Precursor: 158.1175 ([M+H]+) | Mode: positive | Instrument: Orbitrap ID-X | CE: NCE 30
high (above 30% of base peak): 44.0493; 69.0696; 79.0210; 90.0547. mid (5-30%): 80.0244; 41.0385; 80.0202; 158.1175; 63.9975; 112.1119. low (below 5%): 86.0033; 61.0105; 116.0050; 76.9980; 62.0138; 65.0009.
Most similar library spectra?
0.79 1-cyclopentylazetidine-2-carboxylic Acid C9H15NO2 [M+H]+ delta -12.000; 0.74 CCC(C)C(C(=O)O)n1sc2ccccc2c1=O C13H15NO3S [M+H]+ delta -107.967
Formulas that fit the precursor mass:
C8H15NO2 (-0.4 ppm)
What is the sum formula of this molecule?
C8H15NO2
Label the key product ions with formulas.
112.1119 C7H14N+, 90.0547 C3H8NO2+, 69.0696 C5H9+, 44.0493 C2H6N+, 41.0385 C3H5+
Top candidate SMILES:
CC(NC1CCCC1)C(=O)O
